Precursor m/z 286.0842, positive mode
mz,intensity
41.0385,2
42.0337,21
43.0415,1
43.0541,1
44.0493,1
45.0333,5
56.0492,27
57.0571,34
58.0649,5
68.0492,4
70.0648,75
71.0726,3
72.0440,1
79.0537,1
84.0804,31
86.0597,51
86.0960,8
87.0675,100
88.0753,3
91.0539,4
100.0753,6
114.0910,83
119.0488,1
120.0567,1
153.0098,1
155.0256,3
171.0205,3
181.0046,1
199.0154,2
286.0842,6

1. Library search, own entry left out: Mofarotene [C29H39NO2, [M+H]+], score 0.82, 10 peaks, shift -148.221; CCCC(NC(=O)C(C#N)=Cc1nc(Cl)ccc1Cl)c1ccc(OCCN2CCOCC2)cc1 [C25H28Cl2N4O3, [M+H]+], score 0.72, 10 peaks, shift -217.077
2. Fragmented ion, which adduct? [M+H]+
3. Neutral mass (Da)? 285.0768
4. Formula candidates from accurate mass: C12H16FN3S2 (-0.2 ppm), C13H16ClNO4 (+0.5 ppm), C12H16NO5P (+1.1 ppm); 20 CHNOPSFCl formulas within 5 ppm
5. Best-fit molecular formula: C13H16ClNO4
6. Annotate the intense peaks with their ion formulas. 114.0910 C6H12NO+, 87.0675 C4H9NO+, 86.0597 C4H8NO+, 70.0648 C4H8N+, 57.0571 C3H7N+
7. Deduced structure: O=C(O)c1ccc(OCCN2CCOCC2)c(Cl)c1
8. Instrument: Orbitrap ID-X
9. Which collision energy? NCE 45%
